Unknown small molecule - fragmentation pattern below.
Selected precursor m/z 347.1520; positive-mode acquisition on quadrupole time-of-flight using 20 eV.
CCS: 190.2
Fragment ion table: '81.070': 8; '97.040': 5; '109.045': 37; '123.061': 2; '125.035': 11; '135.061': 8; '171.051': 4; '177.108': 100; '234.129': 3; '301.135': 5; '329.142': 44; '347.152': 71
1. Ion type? [M+H]+
2. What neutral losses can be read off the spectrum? H2O (water) to 329.142
3. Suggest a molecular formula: C17H19FN4O3
4. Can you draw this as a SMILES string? O=C(O)c1cn(CC(=O)NC(c2ccccc2F)C2CCCC2)nn1
